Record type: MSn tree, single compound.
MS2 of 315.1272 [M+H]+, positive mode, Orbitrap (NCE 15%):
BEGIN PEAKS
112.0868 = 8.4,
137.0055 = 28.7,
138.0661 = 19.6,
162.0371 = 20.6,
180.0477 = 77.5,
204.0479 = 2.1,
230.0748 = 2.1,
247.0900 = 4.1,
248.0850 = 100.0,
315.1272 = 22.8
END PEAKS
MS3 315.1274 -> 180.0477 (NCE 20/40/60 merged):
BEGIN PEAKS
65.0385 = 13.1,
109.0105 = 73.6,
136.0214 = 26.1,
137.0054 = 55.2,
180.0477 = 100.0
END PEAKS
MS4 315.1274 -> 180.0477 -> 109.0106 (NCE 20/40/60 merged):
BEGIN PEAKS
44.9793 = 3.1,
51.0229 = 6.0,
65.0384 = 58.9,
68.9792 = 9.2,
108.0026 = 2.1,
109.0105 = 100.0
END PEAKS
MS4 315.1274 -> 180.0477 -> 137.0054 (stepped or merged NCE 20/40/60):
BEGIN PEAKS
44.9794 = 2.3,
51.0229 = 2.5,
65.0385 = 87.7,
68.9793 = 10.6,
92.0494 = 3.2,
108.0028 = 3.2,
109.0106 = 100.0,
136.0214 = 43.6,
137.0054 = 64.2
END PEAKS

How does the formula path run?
C16H19N4OS+ -(C7H9N3)-> C9H10NOS+ -(C3H5NO)-> C6H5S+
C16H19N4OS+ -(C7H9N3)-> C9H10NOS+ -(C2H5N)-> C7H5OS+
Formula	C16H18N4OS
Smiles	O=C(CC(c1ccsc1)n1cccc1)NCCn1cccn1
Name	N-[2-(1H-pyrazol-1-yl)ethyl]-3-(1H-pyrrol-1-yl)-3-(thiophen-3-yl)propanamide
